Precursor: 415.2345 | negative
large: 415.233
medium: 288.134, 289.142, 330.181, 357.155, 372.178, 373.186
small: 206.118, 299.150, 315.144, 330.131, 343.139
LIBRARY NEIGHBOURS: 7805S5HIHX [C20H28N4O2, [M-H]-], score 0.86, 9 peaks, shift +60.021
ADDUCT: [M-H]-
NEUTRAL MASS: 416.2424
FORMULA: C22H32N4O4
FRAGMENTS: 373.186 C19H25N4O4-, 372.178 C19H24N4O4-, 357.155 C18H21N4O4-
NEUTRAL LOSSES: C3H6 (propene) to 373.186
NAME: Tonapofylline
SMILES: CCCn1c(=O)c2[nH]c(C34CCC(CCC(=O)O)(CC3)CC4)nc2n(CCC)c1=O
INSTRUMENT: Orbitrap ID-X, MSn scans merged into one pseudo-MS2
COLLISION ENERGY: stepped or merged NCE 20/40/60
